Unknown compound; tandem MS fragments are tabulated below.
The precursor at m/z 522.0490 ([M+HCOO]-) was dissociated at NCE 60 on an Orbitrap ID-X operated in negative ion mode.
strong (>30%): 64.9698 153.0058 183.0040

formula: C19H16ClN5O6S
name: VR23
smiles: O=[N+]([O-])c1ccc(S(=O)(=O)N2CCN(c3ccnc4cc(Cl)ccc34)CC2)c([N+](=O)[O-])c1
